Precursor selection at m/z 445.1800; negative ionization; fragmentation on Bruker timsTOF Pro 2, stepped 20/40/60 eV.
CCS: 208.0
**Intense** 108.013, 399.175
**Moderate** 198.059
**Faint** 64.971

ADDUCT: [M+HCOO]-
NEUTRAL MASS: 400.1821
CANDIDATE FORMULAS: C22H28N2O3S (-0.7 ppm), C23H21FN6 (+1.6 ppm), C23H29O4P (+3.6 ppm), C19H38Cl2S2 (+6.5 ppm), C15H22F2N8O3 (+8.8 ppm); 107 CHNOPSFCl formulas within 10 ppm
FORMULA: C22H28N2O3S
SMILES: Cc1ccc(S(=O)(=O)N(C)C)cc1C(=O)NC(C)c1ccc2c(c1)CCCC2
